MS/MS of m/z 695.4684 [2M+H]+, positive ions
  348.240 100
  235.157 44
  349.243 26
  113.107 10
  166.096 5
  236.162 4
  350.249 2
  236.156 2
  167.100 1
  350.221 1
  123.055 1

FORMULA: C18H29N5O2
PRECURSOR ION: C36H59N10O4+
FRAGMENTS: 348.240 C18H30N5O2+, 235.157 C12H19N4O+, 166.096 C8H12N3O+, 113.107 C6H13N2+
SMILES: Cc1cc(C(=O)N2CCN(C(C)C(=O)NC3CCCC3)CC2)nn1C
INSTRUMENT: Bruker timsTOF Pro 2
COLLISION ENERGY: stepped 20/40/60 eV
CCS: 270.2
